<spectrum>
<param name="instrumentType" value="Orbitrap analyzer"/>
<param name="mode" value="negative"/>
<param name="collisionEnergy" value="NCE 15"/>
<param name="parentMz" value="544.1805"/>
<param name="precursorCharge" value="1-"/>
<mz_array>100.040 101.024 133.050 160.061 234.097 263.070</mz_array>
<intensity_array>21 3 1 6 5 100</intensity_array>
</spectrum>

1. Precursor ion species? [M+HCOO]-
2. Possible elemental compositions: C16H34F4N5O2PS2 (-0.9 ppm), C18H33N3O11S (-2.6 ppm), C26H29NO9 (-3.9 ppm), C16H33ClF3N5O5S (-4.0 ppm), C22H31ClF5N3S (-4.9 ppm); 158 CHNOPSFCl formulas within 5 ppm
3. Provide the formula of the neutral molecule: C26H29NO9
4. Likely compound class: Organic oxygen compounds > Organooxygen compounds > Carbohydrates and carbohydrate conjugates
5. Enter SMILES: COCC1OC(OC2OC(=O)C(C(O)c3ccccc3)=C2c2ccccc2)C(NC(C)=O)C(O)C1O
